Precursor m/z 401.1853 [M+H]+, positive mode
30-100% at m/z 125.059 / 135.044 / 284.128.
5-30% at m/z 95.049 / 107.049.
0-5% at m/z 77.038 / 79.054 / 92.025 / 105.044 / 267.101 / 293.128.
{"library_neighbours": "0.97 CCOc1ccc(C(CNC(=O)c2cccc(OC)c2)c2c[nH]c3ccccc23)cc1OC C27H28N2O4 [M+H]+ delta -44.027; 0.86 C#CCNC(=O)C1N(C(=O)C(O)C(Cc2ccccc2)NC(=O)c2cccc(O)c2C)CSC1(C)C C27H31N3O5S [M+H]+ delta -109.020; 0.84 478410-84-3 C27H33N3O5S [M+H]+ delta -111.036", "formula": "C25H24N2O3", "precursor_ion": "C25H25N2O3+", "diagnostic_ions": "135.044 = methylenedioxybenzyl or methoxybenzoyl; 77.038 = phenyl", "class": "Organoheterocyclic compounds > Indoles and derivatives", "smiles": "COc1ccc(C(CNC(=O)c2cccc(OC)c2)c2c[nH]c3ccccc23)cc1", "instrument": "Orbitrap ID-X", "collision_energy": "stepped or merged NCE 15/20/60"}
